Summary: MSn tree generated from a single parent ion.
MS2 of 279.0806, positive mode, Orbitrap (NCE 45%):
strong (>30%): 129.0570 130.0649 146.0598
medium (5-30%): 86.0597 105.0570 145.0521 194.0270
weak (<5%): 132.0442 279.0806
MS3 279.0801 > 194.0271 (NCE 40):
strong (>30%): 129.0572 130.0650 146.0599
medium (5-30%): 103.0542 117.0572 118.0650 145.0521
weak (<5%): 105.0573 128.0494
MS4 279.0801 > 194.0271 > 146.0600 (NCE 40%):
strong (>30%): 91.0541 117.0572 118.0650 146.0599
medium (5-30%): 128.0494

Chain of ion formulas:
C13H15N2O3S+ -(C4H7NO)-> C9H8NO2S+ -(OS)-> C9H8NO+
ADDUCT	[M+H]+
FORMULA	C13H14N2O3S
SMILES	O=S(=O)(c1cccc2cnccc12)N1CCOCC1
NAME	5-(morpholine-4-sulfonyl)isoquinoline
